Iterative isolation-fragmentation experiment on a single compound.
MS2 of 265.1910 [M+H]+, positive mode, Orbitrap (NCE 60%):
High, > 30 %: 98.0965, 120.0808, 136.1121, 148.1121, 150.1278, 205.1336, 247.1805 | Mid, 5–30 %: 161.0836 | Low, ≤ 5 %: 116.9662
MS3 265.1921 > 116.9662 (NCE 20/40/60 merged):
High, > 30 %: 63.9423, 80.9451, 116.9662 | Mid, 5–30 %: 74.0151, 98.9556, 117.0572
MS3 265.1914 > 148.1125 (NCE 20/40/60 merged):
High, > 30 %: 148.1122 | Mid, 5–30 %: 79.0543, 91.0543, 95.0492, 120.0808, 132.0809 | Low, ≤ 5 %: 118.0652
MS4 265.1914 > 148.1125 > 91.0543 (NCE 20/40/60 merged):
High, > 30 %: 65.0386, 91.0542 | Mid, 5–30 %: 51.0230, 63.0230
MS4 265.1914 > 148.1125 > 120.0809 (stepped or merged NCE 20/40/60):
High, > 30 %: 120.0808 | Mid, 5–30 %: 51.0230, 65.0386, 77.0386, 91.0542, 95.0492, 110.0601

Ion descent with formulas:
C15H25N2O2+ -(C5H11NO2)-> C10H14N+ -(C3H7N)-> C7H7+
C15H25N2O2+ -(C5H11NO2)-> C10H14N+ -(C2H4)-> C8H10N+
FORMULA	C15H24N2O2
SMILES	O=C1CCCC2C3CCC[N+]4([O-])CCCC(CN12)C34
NAME	Oxymatrine
